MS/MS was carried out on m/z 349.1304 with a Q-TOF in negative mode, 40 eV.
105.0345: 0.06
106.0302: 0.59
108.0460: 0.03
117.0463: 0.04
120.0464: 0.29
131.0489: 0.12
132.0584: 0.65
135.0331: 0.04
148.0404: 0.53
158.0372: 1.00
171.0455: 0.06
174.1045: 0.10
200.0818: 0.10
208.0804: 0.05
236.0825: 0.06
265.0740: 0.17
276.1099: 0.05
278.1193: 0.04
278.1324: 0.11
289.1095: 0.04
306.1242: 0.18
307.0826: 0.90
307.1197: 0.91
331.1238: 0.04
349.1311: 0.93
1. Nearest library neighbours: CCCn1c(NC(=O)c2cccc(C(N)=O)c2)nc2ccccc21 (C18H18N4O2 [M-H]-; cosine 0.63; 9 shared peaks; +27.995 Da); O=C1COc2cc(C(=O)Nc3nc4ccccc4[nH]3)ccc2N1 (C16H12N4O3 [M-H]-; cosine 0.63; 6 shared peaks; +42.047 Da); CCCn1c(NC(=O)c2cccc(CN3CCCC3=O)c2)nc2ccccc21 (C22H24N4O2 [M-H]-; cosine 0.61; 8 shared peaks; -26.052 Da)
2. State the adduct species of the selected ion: [M-H]-
3. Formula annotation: C19H18N4O3
4. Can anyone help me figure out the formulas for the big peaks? 307.1197 C17H15N4O2-; 307.0826 C16H11N4O3-; 158.0372 C8H4N3O-; 132.0584 C7H6N3-; 106.0302 C6H4NO-
5. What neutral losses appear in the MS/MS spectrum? C3H6 (propene) to 307.0826
6. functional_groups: amide, lactam, benzene ring, imidazole
7. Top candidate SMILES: c1cccc2c1nc(NC(=O)c1ccc3c(c1)OCC(=O)N3)n2CCC
8. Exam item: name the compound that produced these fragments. 3-oxo-N-(1-propyl-1H-1,3-benzodiazol-2-yl)-3,4-dihydro-2H-1,4-benzoxazine-7-carboxamide
